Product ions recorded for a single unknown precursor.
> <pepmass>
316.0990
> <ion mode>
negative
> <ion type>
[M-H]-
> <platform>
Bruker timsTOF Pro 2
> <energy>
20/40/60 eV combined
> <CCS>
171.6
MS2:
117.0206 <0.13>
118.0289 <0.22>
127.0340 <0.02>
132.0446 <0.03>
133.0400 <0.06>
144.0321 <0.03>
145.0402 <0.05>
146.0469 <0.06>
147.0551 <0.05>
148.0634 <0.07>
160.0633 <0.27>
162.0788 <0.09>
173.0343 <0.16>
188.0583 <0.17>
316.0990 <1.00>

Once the [M-H]- adduct is accounted for, M = 316.0990 + 1.0073 = 317.1063 Da.
Elemental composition C13H15N7OS (+1.3 ppm, RDBE 10), picked from 51 formulas within 10 ppm.
The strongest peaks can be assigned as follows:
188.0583 C8H6N5O-, loss of C5H8N2S
173.0343 C7H3N5O-, loss of C6H11N2S
162.0788 C7H8N5-, loss of C6H6N2OS
160.0633 C7H6N5-, loss of C6H8N2OS
148.0634 C6H6N5-, loss of C7H8N2OS
146.0469 C6H4N5-, loss of C7H10N2OS
117.0206 C5HN4-, loss of C8H13N3OS
Substructures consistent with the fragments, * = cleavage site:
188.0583 *C(=O)CN(C)c1ncnc2nc[nH]c12
173.0343 *C(=O)CN(*)c1ncnc2nc[nH]c12
162.0788 *CN(C)c1ncnc2nc[nH]c12
160.0633 *CN(C)c1ncnc2nc[nH]c12
It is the C13H15N7OS compound drawn as s1cc(CNC(=O)CN(C)c2ncnc3nc[nH]c23)nc1C.
